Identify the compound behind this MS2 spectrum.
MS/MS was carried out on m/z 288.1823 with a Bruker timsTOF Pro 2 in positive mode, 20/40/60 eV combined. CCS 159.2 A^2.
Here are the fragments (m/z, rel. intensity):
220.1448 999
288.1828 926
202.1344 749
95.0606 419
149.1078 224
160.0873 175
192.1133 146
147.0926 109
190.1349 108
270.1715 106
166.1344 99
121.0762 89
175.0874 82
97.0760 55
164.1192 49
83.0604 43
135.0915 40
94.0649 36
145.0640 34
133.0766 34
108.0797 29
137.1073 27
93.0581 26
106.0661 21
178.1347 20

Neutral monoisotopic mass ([M+H]+): 288.1823 - 1.0073 = 287.1750 Da
Accurate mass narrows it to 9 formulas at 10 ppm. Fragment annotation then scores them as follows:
C15H21N5O +1.4 ppm, 99%
C12H22FN5O2 -2.5 ppm, 40%
C13H26N3O2P -4.3 ppm, 34%
C14H26ClN3O -4.9 ppm, 22%
Highest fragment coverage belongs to C15H21N5O, which deviates by +1.4 ppm and has RDBE 8.
Breaking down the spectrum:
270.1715 C15H20N5+, loss of water (H2O)
220.1448 C12H18N3O+, loss of C3H4N2
202.1344 C12H16N3+, loss of C3H6N2O
192.1133 C10H14N3O+, loss of C5H8N2
190.1349 C11H16N3+, loss of C4H6N2O
160.0873 C9H10N3+, loss of C6H12N2O
149.1078 C9H13N2+, loss of C6H9N3O
147.0926 C9H11N2+, loss of C6H11N3O
95.0606 C5H7N2+, loss of C10H15N3O
Likely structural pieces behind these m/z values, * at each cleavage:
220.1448 *CCC(=O)N1CCCC(c2cc(C)[nH]n2)C1
192.1133 *C(=O)N1CCCC(c2cc(C)[nH]n2)C1
149.1078 *CCCC(C*)c1cc(C)[nH]n1
147.0926 *CCCC(C*)c1cc(C)[nH]n1
In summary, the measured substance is Cc1cc(C2CCCN(C(=O)CCn3ccnc3)C2)n[nH]1, of composition C15H21N5O.
